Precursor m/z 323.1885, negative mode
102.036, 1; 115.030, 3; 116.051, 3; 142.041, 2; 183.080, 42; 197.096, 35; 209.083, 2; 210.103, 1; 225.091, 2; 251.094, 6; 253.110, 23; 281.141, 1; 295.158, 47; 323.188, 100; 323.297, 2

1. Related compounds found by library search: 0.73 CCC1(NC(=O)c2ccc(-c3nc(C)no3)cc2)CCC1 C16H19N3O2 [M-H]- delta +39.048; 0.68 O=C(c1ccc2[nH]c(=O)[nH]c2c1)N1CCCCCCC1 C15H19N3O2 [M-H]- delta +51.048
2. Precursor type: [M-H]-
3. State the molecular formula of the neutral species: C19H24N4O
4. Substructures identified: amide, benzene ring
5. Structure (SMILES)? CC(C)N(C(=O)c1ccc(-c2nc(C3CC3)n[nH]2)cc1)C1CCC1
6. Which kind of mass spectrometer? Bruker timsTOF Pro 2
7. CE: 20/40/60 eV combined
8. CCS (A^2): 194.0
